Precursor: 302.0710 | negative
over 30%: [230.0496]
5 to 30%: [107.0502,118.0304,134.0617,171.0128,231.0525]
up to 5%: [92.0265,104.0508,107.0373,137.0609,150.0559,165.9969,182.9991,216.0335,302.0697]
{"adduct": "[M-H]-", "formula": "C12H17NO6S", "precursor_ion": "C12H16NO6S-", "fragments": "230.0496 C9H12NO4S-; 171.0128 C7H7O3S-; 107.0502 C7H7O-; 92.0265 C6H4O-", "smiles": "COc1cccc(OC)c1S(=O)(=O)N(C)CCC(=O)O", "instrument": "Bruker timsTOF Pro 2", "collision_energy": "20/40/60 eV combined", "ccs": "163.7"}
